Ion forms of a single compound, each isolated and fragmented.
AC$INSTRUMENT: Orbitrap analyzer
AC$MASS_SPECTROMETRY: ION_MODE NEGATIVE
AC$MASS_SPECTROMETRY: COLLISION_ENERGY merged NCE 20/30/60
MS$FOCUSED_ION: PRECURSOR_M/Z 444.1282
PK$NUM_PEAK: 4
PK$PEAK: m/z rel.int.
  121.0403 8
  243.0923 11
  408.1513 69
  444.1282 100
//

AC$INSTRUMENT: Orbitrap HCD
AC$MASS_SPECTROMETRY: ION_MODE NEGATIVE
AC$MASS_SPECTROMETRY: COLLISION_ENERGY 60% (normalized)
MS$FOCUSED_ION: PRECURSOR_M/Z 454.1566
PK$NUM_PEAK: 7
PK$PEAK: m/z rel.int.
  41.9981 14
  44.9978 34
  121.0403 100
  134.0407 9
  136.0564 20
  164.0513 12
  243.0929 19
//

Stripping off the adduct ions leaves 409.1588 from 444.1282 as [M+Cl]-, 409.1584 from 454.1566 as [M+HCOO]-.
Q: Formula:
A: C23H21F2N3O2
Q: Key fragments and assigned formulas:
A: from the [M+HCOO]- precursor, 164.0513 C9H7FNO-; 136.0564 C8H7FN-; 134.0407 C8H5FN-; 121.0403 C6H5N2O-; 41.9981 CNO-
Q: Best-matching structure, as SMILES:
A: Cc1cc(CNC(=O)c2cncc(C(=O)NCc3ccc(F)c(C)c3)c2)ccc1F
